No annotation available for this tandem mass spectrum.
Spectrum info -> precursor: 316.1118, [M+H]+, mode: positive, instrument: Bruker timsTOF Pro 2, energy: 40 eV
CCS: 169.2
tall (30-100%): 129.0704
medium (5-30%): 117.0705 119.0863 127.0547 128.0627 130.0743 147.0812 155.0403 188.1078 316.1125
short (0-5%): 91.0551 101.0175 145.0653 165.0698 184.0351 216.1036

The [M+H]+ assignment implies a neutral mass of 316.1118 - 1.0073 = 315.1045 Da.
10 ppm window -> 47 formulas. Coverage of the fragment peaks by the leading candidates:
C16H17N3O2S +1.2 ppm, 100%
C13H18FN3O3S -2.4 ppm, 100%
C13H15F2N3O4 +4.6 ppm, 97%
C9H14FN9OS +6.1 ppm, 96%
Parsimony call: C16H17N3O2S (+1.2 ppm, RDBE 10) beats C13H18FN3O3S, which covers the fragments equally but needs more heteroatom kinds.
The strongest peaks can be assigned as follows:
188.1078 C12H14NO+, loss of C4H4N2OS
147.0812 C10H11O+, loss of C6H7N3OS
129.0704 C10H9+, loss of C6H9N3O2S
128.0627 C10H8+, loss of C6H10N3O2S
127.0547 C10H7+, loss of C6H11N3O2S
119.0863 C9H11+, loss of C7H7N3O2S
117.0705 C9H9+, loss of C7H9N3O2S
For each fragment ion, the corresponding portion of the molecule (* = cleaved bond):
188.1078 *N1CCOC2(CCc3ccccc32)C1
129.0704 *CC1(*)CCc2ccccc21
128.0627 *CC1(*)CCc2ccccc21
127.0547 *CC1(*)CCc2ccccc21
Best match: Cc1nnsc1C(=O)N1CCOC2(CCc3ccccc32)C1 [C16H17N3O2S]
